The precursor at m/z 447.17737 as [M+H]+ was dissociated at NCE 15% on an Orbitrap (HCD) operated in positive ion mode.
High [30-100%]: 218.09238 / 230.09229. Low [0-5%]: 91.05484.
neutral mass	446.1703
formula	C23H22N6O4
fragments	230.09229 C12H12N3O2+; 218.09238 C11H12N3O2+; 91.05484 C7H7+
diagnostic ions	91.05484 = benzyl/tropylium
smiles	Nc1c(Cc2c(N)n(Cc3ccccc3)c(=O)[nH]c2=O)c(=O)[nH]c(=O)n1Cc1ccccc1
